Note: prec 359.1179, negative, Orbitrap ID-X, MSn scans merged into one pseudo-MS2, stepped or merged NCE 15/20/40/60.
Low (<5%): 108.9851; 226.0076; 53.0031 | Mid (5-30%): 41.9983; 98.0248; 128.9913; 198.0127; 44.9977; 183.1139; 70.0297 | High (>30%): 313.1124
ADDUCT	[M+HCOO]-
CANDIDATE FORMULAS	C15H20ClFN2O2 (-0.1 ppm), C12H23FO6S (-0.8 ppm), C16H18N4OS (-1.4 ppm), C17H24Cl2O (-2.3 ppm), C9H15FN10S (+3.5 ppm); 20 CHNOPSFCl formulas within 5 ppm
FORMULA	C15H20ClFN2O2
FRAGMENTS	313.1124 C15H19ClFN2O2-; 98.0248 C4H4NO2-; 41.9983 CNO-
RDBE	6
SMILES	O=C(NC(CO)CN1CCCCC1)c1cc(F)cc(Cl)c1
